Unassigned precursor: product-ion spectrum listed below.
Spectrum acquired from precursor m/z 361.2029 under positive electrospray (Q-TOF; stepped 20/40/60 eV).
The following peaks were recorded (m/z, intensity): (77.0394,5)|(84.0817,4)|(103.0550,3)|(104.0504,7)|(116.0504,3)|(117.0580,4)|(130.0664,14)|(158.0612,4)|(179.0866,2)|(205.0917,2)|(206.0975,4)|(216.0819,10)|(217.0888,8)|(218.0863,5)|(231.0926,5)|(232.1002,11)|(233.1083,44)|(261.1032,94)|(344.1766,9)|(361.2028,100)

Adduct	[M+H]+
Formula	C22H24N4O
Smiles	C1CNC(CNC(=O)c2cn(-c3ccccc3)nc2-c2ccccc2C)C1
